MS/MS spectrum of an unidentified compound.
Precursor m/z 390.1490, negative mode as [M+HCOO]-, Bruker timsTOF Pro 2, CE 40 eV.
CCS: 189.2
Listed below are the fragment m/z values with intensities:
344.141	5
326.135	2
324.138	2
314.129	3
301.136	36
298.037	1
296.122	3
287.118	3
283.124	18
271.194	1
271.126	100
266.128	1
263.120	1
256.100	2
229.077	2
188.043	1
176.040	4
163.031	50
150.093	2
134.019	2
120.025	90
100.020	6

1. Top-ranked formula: C18H20FN3O3
2. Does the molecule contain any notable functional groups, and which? amide, nitrile, benzene ring, piperidine, aryl fluoride
3. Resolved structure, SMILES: N#Cc1cc(C(=O)N2CCC(C3OCCC3C(N)=O)CC2)ccc1F
